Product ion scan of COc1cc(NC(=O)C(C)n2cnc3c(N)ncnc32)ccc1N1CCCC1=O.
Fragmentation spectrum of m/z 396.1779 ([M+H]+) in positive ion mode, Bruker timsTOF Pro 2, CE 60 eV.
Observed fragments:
162.0782/100
136.0628/45
145.0516/32
135.0668/17
190.0744/17
119.0360/12
191.0819/9
